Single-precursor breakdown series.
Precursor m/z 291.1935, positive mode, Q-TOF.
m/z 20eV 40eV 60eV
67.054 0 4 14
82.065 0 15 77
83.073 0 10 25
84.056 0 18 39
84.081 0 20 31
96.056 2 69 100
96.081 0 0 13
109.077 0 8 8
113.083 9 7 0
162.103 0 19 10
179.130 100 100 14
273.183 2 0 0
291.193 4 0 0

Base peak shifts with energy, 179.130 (C9H15N4+) first, then 96.056 (C4H6N3+) at the top of the ramp.
adduct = [M+H]+
formula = C14H22N6O
smiles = Cc1n[nH]c(CNC2(c3noc(C(C)C)n3)CCCC2)n1
